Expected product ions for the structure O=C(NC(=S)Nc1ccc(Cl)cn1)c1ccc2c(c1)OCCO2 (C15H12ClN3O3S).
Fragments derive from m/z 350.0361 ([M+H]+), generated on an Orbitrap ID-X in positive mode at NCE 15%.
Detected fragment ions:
Major (30-100%) at m/z 163.0387 [C9H7O3+].
Moderate (5-30%) at m/z 170.9776 [C6H4ClN2S+], 180.0654 [C9H10NO3+], 350.0357 [C15H13ClN3O3S+].
Minor (0-5%) at m/z 214.9904.
